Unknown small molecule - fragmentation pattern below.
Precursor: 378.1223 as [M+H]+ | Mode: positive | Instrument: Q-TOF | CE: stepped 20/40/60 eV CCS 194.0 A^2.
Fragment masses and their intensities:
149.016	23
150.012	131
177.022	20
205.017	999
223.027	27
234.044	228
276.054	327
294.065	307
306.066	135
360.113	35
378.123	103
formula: C18H20ClN3O4
smiles: O=C(O)CCN(C(=O)c1cc(-c2ccc(Cl)cc2)n[nH]1)C1CCOCC1
name: 3-{1-[3-(4-chlorophenyl)-1H-pyrazol-5-yl]-N-(oxan-4-yl)formamido}propanoic acid
